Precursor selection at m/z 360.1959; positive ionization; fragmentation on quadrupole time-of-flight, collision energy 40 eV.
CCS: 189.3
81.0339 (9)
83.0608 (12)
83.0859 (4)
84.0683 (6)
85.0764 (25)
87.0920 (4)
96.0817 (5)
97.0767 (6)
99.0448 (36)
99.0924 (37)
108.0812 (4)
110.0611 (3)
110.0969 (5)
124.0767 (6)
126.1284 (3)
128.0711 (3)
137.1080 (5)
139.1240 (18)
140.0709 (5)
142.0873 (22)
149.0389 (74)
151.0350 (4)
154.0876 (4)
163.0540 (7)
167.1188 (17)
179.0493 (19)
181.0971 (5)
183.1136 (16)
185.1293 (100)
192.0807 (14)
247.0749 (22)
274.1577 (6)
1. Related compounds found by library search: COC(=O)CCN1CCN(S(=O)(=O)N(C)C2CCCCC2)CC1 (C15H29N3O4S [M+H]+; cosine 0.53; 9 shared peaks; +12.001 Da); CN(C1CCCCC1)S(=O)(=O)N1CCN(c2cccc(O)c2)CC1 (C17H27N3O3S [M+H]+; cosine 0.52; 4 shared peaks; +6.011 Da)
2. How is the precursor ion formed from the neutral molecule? [M+H]+
3. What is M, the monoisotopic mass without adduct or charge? 359.1879
4. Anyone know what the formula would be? C16H29N3O4S
5. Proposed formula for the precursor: C16H30N3O4S+
6. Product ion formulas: 185.1293 C9H17N2O2+, 99.0924 C5H11N2+, 99.0448 C5H7O2+
7. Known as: 1-({4-[cyclohexyl(methyl)sulfamoyl]piperazin-1-yl}methyl)cyclopropane-1-carboxylic acid
8. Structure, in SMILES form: CN(C1CCCCC1)S(=O)(=O)N1CCN(CC2(C(=O)O)CC2)CC1
